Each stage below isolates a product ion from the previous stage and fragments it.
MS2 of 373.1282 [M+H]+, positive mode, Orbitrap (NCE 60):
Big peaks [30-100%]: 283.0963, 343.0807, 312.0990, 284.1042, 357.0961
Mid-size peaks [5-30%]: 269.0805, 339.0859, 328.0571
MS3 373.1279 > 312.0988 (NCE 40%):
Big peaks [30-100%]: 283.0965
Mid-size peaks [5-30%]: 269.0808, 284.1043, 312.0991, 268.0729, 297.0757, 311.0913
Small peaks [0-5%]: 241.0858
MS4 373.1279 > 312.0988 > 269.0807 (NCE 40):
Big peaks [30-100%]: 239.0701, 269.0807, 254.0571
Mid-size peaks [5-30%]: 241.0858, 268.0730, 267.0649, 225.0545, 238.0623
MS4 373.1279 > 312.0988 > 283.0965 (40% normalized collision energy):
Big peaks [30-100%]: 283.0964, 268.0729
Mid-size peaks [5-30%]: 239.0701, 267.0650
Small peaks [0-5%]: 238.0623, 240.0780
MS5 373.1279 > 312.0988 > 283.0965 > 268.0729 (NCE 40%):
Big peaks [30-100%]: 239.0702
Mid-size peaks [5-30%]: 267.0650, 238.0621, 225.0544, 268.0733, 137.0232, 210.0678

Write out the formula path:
C20H21O7+ -(C2H5O2)-> C18H16O5+ -(C2H3O)-> C16H13O4+
C20H21O7+ -(C2H5O2)-> C18H16O5+ -(CHO)-> C17H15O4+ -(CH3)-> C16H12O4+
Identify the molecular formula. C20H20O7. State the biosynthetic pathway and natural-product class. Shikimates and Phenylpropanoids; Flavonoids; Flavones. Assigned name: 5,7,3',4',5'-Pentamethoxyflavone. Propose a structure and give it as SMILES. COc1cc(OC)c2c(=O)cc(-c3cc(OC)c(OC)c(OC)c3)oc2c1.
